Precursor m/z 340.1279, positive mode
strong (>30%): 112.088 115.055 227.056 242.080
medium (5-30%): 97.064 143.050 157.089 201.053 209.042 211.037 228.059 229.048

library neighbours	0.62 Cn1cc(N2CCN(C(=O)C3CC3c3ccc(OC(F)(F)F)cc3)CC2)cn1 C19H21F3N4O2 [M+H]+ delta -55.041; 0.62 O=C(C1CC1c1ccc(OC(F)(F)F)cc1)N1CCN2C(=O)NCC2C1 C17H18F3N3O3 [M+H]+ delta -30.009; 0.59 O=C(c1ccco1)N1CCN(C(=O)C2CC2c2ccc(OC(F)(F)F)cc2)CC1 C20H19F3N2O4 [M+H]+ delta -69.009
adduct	[M+H]+
neutral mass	339.1195
candidate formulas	C13H17F4N3O3 (+0.1 ppm), C9H16F3N9S (+1.4 ppm), C16H16F3N3O2 (+3.4 ppm), C14H13N9O2 (+4.1 ppm); 62 CHNOPSFCl formulas within 10 ppm
formula	C16H16F3N3O2
smiles	CN(C(=O)C1CC1c1ccc(OC(F)(F)F)cc1)c1ccnn1C
instrument	Bruker timsTOF Pro 2
collision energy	40 eV
